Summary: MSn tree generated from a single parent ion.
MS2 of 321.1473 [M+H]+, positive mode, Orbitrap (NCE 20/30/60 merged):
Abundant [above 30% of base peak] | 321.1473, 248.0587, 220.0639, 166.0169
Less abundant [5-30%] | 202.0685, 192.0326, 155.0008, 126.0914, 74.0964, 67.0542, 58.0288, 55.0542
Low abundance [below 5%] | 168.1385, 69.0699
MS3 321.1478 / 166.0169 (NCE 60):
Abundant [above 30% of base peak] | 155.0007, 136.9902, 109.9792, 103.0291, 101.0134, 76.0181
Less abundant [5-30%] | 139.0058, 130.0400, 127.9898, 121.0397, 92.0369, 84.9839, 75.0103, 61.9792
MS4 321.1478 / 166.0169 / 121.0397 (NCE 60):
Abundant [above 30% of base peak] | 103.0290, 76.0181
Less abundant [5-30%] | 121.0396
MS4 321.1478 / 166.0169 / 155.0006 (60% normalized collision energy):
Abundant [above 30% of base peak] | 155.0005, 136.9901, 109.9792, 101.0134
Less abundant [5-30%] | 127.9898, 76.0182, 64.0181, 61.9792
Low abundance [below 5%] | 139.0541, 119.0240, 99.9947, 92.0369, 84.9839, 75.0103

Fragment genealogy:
C16H22ClN4O+, minus C9H17NO gives C7H5ClN3+
Which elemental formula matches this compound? C16H21ClN4O
Best-matching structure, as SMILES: C(C)(C)N(C)C(=O)C1CCN(c2ncc(C#N)cc2Cl)CC1
